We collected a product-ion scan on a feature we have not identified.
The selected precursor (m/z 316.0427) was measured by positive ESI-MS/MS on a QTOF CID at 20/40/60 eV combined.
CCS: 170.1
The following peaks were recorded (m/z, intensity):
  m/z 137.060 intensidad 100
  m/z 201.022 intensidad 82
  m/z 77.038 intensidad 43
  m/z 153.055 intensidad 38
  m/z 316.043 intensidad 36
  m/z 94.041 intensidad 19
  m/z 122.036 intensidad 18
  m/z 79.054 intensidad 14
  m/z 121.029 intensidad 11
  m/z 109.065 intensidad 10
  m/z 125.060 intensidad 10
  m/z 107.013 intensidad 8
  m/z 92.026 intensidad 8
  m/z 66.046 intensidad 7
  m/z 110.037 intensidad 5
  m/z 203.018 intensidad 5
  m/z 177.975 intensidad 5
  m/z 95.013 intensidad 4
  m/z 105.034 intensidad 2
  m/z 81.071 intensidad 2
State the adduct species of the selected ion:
[M+H]+
Which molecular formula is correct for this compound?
C11H13N3O4S2
Resolved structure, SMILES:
COc1ccc(S(=O)(=O)Nc2nnc(C)s2)cc1OC
